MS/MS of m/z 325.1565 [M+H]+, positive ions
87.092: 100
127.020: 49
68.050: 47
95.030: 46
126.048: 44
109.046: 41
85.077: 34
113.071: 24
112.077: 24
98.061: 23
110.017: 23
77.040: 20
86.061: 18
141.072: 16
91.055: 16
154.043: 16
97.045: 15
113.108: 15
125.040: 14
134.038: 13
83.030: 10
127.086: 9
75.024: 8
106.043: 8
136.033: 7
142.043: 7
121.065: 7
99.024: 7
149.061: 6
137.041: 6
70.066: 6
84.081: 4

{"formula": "C16H21FN2O4", "fragments": "127.020 C6H4FO2+, 126.048 C7H7FO+, 113.071 C5H9N2O+, 109.046 C7H6F+, 95.030 C6H4F+, 87.092 C4H11N2+, 85.077 C4H9N2+, 68.050 C4H6N+", "diagnostic_ions": "109.046 = fluorobenzyl", "smiles": "COc1ccc(OC(C)C(=O)N2CCN(C(C)=O)CC2)cc1F", "instrument": "Bruker timsTOF Pro 2", "collision_energy": "60 eV", "ccs": "176.0"}
